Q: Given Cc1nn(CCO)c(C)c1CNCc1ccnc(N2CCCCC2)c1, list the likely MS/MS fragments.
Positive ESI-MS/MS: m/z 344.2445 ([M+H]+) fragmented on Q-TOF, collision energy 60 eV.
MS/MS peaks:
68.0498 7
78.0338 2
80.0498 3
94.0652 3
95.0606 3
107.0609 10
108.0683 3
109.0763 100
119.0605 4
133.0766 5
135.0922 6
148.0881 3
153.1027 43
161.1077 14
163.1234 21
174.1034 2
175.1219 2
176.1308 3
190.1337 3
202.1346 3
Ion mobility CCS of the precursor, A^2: 176.3
